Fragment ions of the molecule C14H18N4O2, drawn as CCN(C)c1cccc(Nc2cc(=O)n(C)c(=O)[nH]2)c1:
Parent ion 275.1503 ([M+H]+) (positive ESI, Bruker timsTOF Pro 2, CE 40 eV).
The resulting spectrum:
<79.0551, 16> C6H7+
<106.0658, 39> C7H8N+
<118.0656, 17> C8H8N+
<119.0736, 20> C8H9N+
<134.0972, 100> C9H12N+
<149.0716, 16>
<159.0826, 18>
<160.0879, 15> C9H10N3+
<161.0950, 14>
<173.0704, 27>
<177.1029, 46>
<187.0752, 26>
<188.0821, 48> C10H10N3O+
<190.0982, 16> C10H12N3O+
<201.1029, 35>
<245.1043, 58> C12H13N4O2+
CCS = 168.9
